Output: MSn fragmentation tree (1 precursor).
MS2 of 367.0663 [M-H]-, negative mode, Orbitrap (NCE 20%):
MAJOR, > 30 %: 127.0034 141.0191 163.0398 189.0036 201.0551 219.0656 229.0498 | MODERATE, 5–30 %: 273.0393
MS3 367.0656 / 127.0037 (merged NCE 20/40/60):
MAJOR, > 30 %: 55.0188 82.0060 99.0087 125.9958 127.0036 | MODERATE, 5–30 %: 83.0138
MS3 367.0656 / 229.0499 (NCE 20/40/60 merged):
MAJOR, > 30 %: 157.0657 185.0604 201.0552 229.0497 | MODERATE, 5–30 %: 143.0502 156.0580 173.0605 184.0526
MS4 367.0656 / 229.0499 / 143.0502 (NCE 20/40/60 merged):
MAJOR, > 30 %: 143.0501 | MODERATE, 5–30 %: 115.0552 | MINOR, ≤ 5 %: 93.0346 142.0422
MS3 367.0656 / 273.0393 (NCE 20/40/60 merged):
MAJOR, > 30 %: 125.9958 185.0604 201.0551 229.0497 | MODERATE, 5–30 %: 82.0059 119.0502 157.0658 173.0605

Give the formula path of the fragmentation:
C16H15O10-, minus C11H12O6 gives C5H3O4-
C16H15O10-, minus C3H6O6 gives C13H9O4-, minus C3H2O3 gives C10H7O-
C16H15O10-, minus C2H6O4 gives C14H9O6-
Q: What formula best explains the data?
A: C16H16O10
Q: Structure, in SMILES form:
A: O=C(C=Cc1ccc(O)cc1)OC(C(=O)O)C(O)(CC(=O)O)C(=O)OC
